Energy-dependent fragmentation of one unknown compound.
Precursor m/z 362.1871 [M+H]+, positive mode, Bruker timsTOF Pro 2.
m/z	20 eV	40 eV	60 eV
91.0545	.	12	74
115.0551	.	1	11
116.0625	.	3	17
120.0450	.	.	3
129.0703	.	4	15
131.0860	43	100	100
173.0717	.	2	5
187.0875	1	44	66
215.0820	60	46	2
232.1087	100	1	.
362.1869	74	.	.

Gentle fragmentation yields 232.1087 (C12H14N3O2+) as the main ion, while stronger fragmentation makes 131.0860 (C10H11+) the main ion.
1. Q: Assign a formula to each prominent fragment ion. 232.1087 C12H14N3O2+; 215.0820 C12H11N2O2+; 187.0875 C11H11N2O+; 131.0860 C10H11+; 129.0703 C10H9+; 116.0625 C9H8+; 115.0551 C9H7+; 91.0545 C7H7+
2. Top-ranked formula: C22H23N3O2
3. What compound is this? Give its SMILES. O=C(CCCc1nc2ccccc2c(=O)[nH]1)NC1CCCc2ccccc21
